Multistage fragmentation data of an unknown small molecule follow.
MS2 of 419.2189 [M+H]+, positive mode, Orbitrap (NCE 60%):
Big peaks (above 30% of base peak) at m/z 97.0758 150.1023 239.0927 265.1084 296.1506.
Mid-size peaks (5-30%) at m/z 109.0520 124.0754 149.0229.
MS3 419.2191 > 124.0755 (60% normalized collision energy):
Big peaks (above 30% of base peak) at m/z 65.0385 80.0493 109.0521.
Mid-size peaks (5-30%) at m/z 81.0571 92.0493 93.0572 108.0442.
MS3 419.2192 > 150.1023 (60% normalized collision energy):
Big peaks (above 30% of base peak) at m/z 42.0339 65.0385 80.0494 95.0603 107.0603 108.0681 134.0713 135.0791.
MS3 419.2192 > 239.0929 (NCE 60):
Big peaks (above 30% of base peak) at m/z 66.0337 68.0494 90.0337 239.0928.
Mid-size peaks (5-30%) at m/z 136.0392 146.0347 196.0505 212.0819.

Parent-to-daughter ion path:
C23H27N6O2+ -(C16H17N5O)-> C7H10NO+
C23H27N6O2+ -(C15H15N3O2)-> C8H12N3+
C23H27N6O2+ -(C10H16N2O)-> C13H11N4O+
Formula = C23H26N6O2
Smiles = COc1ccccc1NC(=O)Nc1cccc(-c2ccc(N3CCN(C)CC3)nn2)c1
